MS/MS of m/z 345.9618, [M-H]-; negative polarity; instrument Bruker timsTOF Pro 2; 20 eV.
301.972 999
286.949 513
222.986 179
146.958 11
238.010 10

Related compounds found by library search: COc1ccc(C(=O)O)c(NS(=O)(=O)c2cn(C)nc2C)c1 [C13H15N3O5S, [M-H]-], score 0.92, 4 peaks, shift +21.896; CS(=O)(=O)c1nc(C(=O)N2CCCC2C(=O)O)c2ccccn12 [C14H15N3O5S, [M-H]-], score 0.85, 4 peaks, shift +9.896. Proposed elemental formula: C12H10ClNO5S2. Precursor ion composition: C12H9ClNO5S2-. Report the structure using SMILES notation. COc1ccc(Cl)c(C(=O)O)c1NS(=O)(=O)c1ccsc1. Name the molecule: 6-chloro-3-methoxy-2-(thiophene-3-sulfonamido)benzoic acid.
